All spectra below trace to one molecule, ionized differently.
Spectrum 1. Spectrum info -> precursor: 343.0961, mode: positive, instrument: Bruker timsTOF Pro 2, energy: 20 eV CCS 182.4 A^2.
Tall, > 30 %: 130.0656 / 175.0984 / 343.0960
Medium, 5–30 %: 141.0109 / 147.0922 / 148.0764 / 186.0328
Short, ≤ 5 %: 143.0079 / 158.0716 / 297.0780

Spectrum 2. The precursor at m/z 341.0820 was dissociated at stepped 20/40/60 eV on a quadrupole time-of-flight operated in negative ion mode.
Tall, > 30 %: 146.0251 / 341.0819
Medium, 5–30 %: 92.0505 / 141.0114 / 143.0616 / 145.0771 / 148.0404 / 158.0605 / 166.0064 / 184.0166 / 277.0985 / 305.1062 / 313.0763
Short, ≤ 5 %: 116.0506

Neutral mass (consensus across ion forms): 342.0888 from 343.0961 as [M+H]+, 342.0893 from 341.0820 as [M-H]-
1. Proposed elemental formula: C17H15ClN4O2
2. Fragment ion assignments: from the [M+H]+ precursor, 175.0984 C9H11N4+, 148.0764 C9H10NO+, 141.0109 C7H6ClO+
3. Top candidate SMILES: O=C(Cc1ccc(O)cc1Cl)NCc1cn(-c2ccccc2)nn1
